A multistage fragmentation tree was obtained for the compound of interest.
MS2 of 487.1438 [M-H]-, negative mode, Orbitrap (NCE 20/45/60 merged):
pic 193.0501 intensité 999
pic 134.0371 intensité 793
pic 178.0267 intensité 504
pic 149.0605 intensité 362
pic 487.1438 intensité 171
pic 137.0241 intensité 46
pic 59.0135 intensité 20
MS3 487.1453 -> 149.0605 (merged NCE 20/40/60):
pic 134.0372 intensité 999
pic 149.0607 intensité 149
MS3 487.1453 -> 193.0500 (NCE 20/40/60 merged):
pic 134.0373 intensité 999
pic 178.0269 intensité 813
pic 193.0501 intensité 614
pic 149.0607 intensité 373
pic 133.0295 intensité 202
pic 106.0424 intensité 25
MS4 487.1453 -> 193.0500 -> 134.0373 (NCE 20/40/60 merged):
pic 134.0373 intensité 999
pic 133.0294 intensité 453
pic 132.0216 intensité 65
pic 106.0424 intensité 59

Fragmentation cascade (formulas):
C21H27O13- -(C12H18O11)-> C9H9O2-
C21H27O13- -(C11H18O9)-> C10H9O4- -(C2H3O2)-> C8H6O2-
Give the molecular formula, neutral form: C21H28O13
Chemotaxonomic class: Carbohydrates and carbohydrate conjugates
What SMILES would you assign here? COc1cc(C=CC(=O)O)ccc1OC1OC(CO)C(O)C(O)C1OC1OCC(O)(CO)C1O
